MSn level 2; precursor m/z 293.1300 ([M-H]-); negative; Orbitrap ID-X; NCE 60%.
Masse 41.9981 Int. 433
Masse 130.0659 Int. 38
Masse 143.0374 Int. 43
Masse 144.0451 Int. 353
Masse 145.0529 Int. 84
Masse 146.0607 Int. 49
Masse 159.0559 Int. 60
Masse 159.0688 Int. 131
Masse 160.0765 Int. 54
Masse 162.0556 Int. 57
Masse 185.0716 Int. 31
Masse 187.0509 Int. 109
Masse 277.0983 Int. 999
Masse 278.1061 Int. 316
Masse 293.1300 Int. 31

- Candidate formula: C18H18N2O2
- Deduced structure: CC1(C)C(=O)Nc2cc(C(=O)NCc3ccccc3)ccc21
